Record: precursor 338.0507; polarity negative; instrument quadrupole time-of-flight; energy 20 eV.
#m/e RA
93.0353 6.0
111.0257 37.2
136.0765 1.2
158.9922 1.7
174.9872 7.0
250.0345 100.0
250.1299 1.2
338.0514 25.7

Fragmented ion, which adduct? [M-H]-
Formula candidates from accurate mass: C15H14FNO5S (+0.9 ppm), C10H9F4N5O4 (-3.2 ppm), C10H17N3O6S2 (+6.2 ppm), C14H15FN3O2PS (-7.9 ppm), C8H14F5N5S2 (-9.1 ppm); 96 CHNOPSFCl formulas within 10 ppm
Molecular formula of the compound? C15H14FNO5S
Sum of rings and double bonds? 9
Elucidated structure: C(CO)N(c1ccccc1)S(=O)(=O)c1cc(F)cc(C(=O)O)c1
